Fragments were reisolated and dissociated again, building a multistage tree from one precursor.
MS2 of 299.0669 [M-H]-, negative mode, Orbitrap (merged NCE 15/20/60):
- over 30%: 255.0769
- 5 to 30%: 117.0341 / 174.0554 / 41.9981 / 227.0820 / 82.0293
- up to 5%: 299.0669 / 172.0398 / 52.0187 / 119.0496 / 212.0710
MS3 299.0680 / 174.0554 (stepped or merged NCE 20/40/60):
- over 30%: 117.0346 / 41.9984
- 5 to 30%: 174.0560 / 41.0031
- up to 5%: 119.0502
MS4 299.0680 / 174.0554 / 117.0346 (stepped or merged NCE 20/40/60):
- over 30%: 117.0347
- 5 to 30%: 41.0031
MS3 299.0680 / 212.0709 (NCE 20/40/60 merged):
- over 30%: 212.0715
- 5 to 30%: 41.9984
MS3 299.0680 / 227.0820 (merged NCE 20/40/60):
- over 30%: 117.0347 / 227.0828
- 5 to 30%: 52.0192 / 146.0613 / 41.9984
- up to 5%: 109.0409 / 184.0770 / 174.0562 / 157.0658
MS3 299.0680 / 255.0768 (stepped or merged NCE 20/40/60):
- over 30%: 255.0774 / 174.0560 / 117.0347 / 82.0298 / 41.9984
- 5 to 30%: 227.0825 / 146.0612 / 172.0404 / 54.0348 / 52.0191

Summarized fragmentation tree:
C15H11N2O5-, minus C5H3NO3 gives C10H8NO2-, minus C2H3NO gives C8H5O-
C15H11N2O5-, minus C2O3 gives C13H11N2O2-
C15H11N2O5-, minus CO2 gives C14H11N2O3-
Q: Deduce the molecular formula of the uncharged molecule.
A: C15H12N2O5
Q: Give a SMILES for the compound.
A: Cc1ocnc1C(=O)NCc1c(C(=O)O)oc2ccccc12
